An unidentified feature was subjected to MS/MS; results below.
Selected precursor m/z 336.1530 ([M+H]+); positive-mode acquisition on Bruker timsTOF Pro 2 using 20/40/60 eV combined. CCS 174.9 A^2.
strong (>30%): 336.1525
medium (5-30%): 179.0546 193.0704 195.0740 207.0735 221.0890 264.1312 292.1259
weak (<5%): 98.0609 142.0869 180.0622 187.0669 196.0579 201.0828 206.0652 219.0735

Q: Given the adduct [M+H]+, what is the neutral mass? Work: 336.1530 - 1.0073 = 335.1457 Da.
Of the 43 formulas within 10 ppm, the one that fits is C17H19F2N3O2 (+3.6 ppm, RDBE 9).
Peak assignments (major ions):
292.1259 C15H16F2N3O+, loss of C2H4O
264.1312 C14H16F2N3+, loss of C3H4O2
221.0890 C12H11F2N2+, loss of C5H9NO2
207.0735 C11H9F2N2+, loss of C6H11NO2
179.0546 C10H7F2N+, loss of C7H13N2O2
This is 1-[4-(7,8-difluoro-2-methylquinolin-4-yl)piperazin-1-yl]-2-hydroxypropan-1-one (C17H19F2N3O2): Cc1cc(N2CCN(C(=O)C(C)O)CC2)c2ccc(F)c(F)c2n1
